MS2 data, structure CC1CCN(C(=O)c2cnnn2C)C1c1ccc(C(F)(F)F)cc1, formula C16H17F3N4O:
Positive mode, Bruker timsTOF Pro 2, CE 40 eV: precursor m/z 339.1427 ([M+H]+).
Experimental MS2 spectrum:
127.036:22[C7H5F2+] 139.062:15[C5H7N4O+] 159.042:35[C8H6F3+] 165.052:26[C10H7F2+] 167.031:28 168.062:34[C9H8F2N+] 180.062:100[C10H8F2N+] 181.070:15 185.058:81[C10H8F3+] 193.081:19[C12H11F2+] 207.097:23 210.109:17[C12H14F2N+] 213.089:78[C12H12F3+] 228.100:20[C12H13F3N+] 250.104:27 339.143:16[C16H18F3N4O+]
Collision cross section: 176.7
